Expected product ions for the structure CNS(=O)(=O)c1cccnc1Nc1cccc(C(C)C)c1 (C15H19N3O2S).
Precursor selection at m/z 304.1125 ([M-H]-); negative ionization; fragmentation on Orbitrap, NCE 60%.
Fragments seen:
50.003 [3] | 63.962 [36] <O2S-> | 64.970 [100] <HO2S-> | 91.029 [12] <C5H3N2-> | 93.045 [7] <C5H5N2-> |
93.996 [26] <CH4NO2S-> | 108.032 [16] | 134.096 [12] <C9H12N-> | 193.076 [16] <C13H9N2-> | 194.083 [8] <C13H10N2-> |
195.091 [53] <C13H11N2-> | 196.099 [10] <C13H12N2-> | 209.107 [49] <C14H13N2-> | 211.086 [7] | 211.122 [75] <C14H15N2-> |
223.110 [3] | 224.118 [36] | 225.125 [5] | 236.118 [3] | 288.079 [4] <C14H14N3O2S->
